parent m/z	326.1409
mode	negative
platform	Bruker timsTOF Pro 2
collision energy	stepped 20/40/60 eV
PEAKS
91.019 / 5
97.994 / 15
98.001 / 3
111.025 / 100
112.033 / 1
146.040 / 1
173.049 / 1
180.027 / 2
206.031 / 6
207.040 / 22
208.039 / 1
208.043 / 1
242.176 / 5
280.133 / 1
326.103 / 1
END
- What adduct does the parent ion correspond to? [M+HCOO]-
- Best-fit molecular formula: C15H20FNO3
- What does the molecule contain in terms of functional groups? amide; benzene ring; aryl fluoride
- Compound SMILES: CC(CNC(=O)C1CCOCC1)Oc1ccc(F)cc1
